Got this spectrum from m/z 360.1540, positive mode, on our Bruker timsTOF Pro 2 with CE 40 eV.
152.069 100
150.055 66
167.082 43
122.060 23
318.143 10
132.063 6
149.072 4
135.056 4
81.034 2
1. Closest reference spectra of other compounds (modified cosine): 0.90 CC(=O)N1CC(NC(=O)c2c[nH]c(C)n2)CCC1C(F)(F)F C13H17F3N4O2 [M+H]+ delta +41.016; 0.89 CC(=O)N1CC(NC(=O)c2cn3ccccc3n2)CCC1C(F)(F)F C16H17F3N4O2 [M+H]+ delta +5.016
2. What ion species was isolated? [M+H]+
3. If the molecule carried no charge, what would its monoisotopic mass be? 359.1457
4. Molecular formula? C16H20F3N3O3
5. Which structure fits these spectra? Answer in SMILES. COc1cc(C(=O)NC2CCC(C(F)(F)F)N(C(C)=O)C2)cc(C)n1
6. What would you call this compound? N-[1-acetyl-6-(trifluoromethyl)piperidin-3-yl]-2-methoxy-6-methylpyridine-4-carboxamide
